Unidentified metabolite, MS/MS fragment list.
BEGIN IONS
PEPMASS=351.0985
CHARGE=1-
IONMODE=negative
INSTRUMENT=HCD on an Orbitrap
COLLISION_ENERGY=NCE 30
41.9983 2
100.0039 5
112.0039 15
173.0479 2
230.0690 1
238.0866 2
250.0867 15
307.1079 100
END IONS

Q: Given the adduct [M-H]-, what is the neutral mass? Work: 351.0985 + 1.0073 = 352.1058 Da.
Q: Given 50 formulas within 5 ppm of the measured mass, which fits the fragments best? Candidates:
C17H18F2N2O2S +0.2 ppm, 100%
C19H16N2O5 -0.4 ppm, 100%
C14H17ClN6O3 +2.0 ppm, 100%
Candidate C19H16N2O5 preferred (-0.4 ppm, RDBE 13); candidates such as C14H17ClN6O3 achieve the same coverage only with more heteroatom kinds.
Candidate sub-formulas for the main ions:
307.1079 C18H15N2O3-, loss of carbon dioxide (CO2)
250.0867 C16H12NO2-, loss of C3H3NO3
100.0039 C3H2NO3-, loss of C16H13NO2
Substructures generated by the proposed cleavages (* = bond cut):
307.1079 *CNC(=O)c1nc(C)c2cc(Oc3ccccc3)ccc2c1O
250.0867 *c1nc(C)c2cc(Oc3ccccc3)ccc2c1O
100.0039 *C(=O)NCC(=O)O
What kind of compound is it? Amino acids, peptides, and analogues
The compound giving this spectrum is Roxadustat, C19H16N2O5, SMILES Cc1nc(C(=O)NCC(=O)O)c(O)c2ccc(Oc3ccccc3)cc12.
